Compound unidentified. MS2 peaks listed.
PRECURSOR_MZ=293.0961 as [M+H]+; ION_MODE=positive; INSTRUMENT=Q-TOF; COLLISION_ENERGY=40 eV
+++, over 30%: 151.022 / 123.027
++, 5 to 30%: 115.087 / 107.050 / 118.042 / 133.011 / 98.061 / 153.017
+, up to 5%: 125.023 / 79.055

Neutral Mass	292.0882
Precursor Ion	C14H17N2O3S+
Fragments	151.022 C8H7OS+, 133.011 C8H5S+, 123.027 C7H7S+, 118.042 C8H6O+, 115.087 C5H11N2O+, 107.050 C7H7O+, 98.061 C5H8NO+
Formula	C14H16N2O3S
Rdbe	8
Groups	amide, lactam, thioether, benzene ring
Smiles	N(C(=O)C1CSc2ccccc2O1)C1CCN(C)C1=O
